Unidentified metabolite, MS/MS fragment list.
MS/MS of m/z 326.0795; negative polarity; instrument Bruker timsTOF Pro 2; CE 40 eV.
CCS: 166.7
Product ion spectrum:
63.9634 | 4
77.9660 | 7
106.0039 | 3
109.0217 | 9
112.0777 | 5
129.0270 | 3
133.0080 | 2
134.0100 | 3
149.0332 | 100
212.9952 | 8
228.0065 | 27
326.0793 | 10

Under [M-H]-, neutral M equals 326.0795 + 1.0073 = 327.0868 Da.
Got 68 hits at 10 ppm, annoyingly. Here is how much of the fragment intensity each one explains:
C11H16F3N3O3S +1.0 ppm, 100%
C15H19FNO2PS +2.9 ppm, 98%
C14H15F2N3O2S +4.5 ppm, 100%
In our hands C11H16F3N3O3S and C14H15F2N3O2S covered the product ions equally; we went with C11H16F3N3O3S (+1.0 ppm, RDBE 4).
Fragment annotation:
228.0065 C5H5F3N3O2S-, loss of C6H10O
212.9952 C5H4F3N2O2S-, loss of C6H11NO
149.0332 C5H4F3N2-, loss of C6H11NO3S
112.0777 C6H10NO-, loss of C5H5F3N2O2S
77.9660 NO2S-, loss of C11H15F3N2O
63.9634 O2S-, loss of C11H15F3N3O
Fragment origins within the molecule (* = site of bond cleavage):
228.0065 *NS(=O)(=O)c1cn(C)nc1C(F)(F)F
212.9952 *S(=O)(=O)c1cn(C)nc1C(F)(F)F
149.0332 *c1cn(C)nc1C(F)(F)F
112.0777 *NC1CCOC1CC
Answer: C11H16F3N3O3S, CCC1OCCC1NS(=O)(=O)c1cn(C)nc1C(F)(F)F
